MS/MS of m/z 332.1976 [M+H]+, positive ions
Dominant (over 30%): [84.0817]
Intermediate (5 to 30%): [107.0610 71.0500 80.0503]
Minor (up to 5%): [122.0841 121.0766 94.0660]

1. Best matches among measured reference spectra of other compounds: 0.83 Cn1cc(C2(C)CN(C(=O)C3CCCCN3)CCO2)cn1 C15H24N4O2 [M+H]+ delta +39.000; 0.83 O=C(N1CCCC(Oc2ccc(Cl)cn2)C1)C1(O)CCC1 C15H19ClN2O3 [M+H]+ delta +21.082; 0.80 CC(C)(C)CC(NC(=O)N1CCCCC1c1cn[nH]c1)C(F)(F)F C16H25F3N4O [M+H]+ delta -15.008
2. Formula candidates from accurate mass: C18H25N3O3 (+2.2 ppm), C18H25F4N (-6.0 ppm), C15H26F5NO (-9.5 ppm); 24 CHNOPSFCl formulas within 10 ppm
3. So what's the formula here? C18H25N3O3
4. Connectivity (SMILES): C1COC(C(=O)N2CCCCC2C(=O)N(C)Cc2ccncc2)C1
5. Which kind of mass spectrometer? Bruker timsTOF Pro 2
6. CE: 60 eV
7. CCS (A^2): 181.7
